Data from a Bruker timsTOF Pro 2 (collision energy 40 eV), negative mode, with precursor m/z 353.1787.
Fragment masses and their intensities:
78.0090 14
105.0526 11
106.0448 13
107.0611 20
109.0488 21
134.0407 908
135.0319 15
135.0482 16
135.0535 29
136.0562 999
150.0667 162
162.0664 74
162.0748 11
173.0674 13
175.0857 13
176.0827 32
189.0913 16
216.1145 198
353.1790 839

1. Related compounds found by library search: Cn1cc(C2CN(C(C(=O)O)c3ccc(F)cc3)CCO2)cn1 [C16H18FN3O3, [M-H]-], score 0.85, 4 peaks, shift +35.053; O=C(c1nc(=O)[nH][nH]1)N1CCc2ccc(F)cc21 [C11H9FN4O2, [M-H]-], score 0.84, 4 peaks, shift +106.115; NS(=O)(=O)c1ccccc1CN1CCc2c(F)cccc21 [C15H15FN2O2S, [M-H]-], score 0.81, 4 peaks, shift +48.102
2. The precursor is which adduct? [M-H]-
3. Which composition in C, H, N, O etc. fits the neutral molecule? C20H23FN4O
4. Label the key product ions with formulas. 216.1145 C12H14N3O-, 176.0827 C9H10N3O-, 162.0664 C8H8N3O-, 150.0667 C7H8N3O-, 136.0562 C8H7FN-, 134.0407 C8H5FN-
5. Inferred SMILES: O=C(c1n[nH]c2c1CCC2)N1CCC(N2CCc3cc(F)ccc32)CC1
